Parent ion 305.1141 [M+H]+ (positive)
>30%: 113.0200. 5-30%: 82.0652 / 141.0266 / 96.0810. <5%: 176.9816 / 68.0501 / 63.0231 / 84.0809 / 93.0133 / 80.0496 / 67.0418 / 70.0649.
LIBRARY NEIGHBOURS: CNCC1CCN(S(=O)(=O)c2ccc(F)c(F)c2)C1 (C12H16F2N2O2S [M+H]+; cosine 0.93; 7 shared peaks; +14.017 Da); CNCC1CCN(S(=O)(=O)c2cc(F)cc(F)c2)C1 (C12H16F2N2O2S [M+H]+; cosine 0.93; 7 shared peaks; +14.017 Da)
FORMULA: C13H18F2N2O2S
FRAGMENTS: 113.0200 C6H3F2+, 96.0810 C6H10N+, 82.0652 C5H8N+
RDBE: 5
SMILES: CNCC1CCCN(S(=O)(=O)c2ccc(F)c(F)c2)C1
INSTRUMENT: Bruker timsTOF Pro 2
COLLISION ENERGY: 60 eV
CCS: 164.8
